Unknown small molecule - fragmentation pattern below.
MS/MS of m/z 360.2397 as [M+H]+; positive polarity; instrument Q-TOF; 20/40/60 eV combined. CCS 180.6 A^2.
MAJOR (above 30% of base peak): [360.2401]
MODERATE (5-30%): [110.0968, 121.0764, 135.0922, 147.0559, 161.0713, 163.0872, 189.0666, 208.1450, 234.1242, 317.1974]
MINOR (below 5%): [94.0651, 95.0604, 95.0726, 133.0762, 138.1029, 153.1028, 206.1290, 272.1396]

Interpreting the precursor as [M+H]+ gives M = 360.2397 - 1.0073, i.e. 359.2324 Da.
There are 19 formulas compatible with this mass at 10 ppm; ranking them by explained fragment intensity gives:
C19H29N5O2 +0.8 ppm, 100%
C14H30ClN9 +3.2 ppm, 83%
C10H31FN9O2P +0.5 ppm, 50%
C16H30FN5O3 -2.4 ppm, 48%
Formula C19H29N5O2 matches the most product ion signal (+0.8 ppm, 8 rings plus double bonds).
Product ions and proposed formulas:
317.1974 C17H25N4O2+, loss of C2H5N
234.1242 C12H16N3O2+, loss of C7H14N2
208.1450 C11H18N3O+, loss of C8H12N2O
189.0666 C10H9N2O2+, loss of C9H21N3
163.0872 C9H11N2O+, loss of C10H19N3O
161.0713 C9H9N2O+, loss of C10H21N3O
147.0559 C8H7N2O+, loss of C11H23N3O
121.0764 C7H9N2+, loss of C12H21N3O2
110.0968 C7H12N+, loss of C12H18N4O2
Which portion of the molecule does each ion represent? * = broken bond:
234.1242 *C(=O)C1CCC(=O)N(CC)C1c1ccnn1C
208.1450 *C1CCC(=O)N(CC)C1c1ccnn1C
110.0968 *CC1=CCN(C)CC1
Solution: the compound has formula C19H29N5O2 and SMILES CCN1C(=O)CCC(C(=O)NCC2=CCN(C)CC2)C1c1ccnn1C.
